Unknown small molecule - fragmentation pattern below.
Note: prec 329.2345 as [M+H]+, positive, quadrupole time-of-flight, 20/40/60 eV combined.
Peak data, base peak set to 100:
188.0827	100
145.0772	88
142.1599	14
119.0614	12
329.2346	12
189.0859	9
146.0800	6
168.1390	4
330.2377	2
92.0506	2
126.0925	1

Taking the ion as [M+H]+, the neutral mass is 329.2345 - 1.0073 = 328.2272 Da.
Candidates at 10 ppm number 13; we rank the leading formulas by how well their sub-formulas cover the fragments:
C19H28N4O +2.8 ppm, 93%
C12H25FN10 +7.5 ppm, 55%
C11H30ClFN8 +1.9 ppm, 49%
C9H26F2N10O +4.0 ppm, 49%
C14H28F4N4 +6.7 ppm, 48%
m/z 126.0925 cannot arise from C12H25FN10, but from C19H28N4O it is readily C7H12NO+.
The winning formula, C19H28N4O, shows a +2.8 ppm deviation and RDBE 8.
My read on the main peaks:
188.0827 C10H10N3O+, loss of C9H19N
168.1390 C10H18NO+, loss of C9H11N3
145.0772 C9H9N2+, loss of C10H20N2O
142.1599 C9H20N+, loss of C10H9N3O
119.0614 C7H7N2+, loss of C12H22N2O
Which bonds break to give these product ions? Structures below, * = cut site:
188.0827 *C(=O)NCc1cn2cc(C)ccc2n1
168.1390 *C(=O)N1CCCC1CC(C)(C)C
145.0772 *Cc1cn2cc(C)ccc2n1
142.1599 *N1CCCC1CC(C)(C)C
Structure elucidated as Cc1ccc2nc(CNC(=O)N3CCCC3CC(C)(C)C)cn2c1; its formula is C19H28N4O.
